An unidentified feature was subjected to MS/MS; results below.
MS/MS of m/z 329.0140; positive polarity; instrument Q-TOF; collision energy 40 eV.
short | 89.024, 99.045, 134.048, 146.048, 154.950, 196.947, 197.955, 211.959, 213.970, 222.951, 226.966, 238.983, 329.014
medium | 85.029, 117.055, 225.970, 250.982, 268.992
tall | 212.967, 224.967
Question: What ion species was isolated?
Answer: [M+H]+
Question: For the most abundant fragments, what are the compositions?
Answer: 268.992 C10H10BrN2O2+, 250.982 C10H8BrN2O+, 224.967 C8H6BrN2O+, 212.967 C7H6BrN2O+, 134.048 C7H6N2O+, 117.055 C5H9O3+, 99.045 C5H7O2+, 85.029 C4H5O2+
Question: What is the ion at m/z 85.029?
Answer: C4H5O2+
Question: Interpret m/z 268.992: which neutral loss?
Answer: C2H4O2
Question: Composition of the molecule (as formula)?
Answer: C12H13BrN2O4
Question: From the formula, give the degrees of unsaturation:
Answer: 7
Question: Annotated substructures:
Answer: ester; alcohol; methoxy; aniline nitrogen; benzene ring; aryl bromide
Question: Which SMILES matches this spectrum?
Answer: COC(=O)C(O)CCNc1nc2cc(Br)ccc2o1
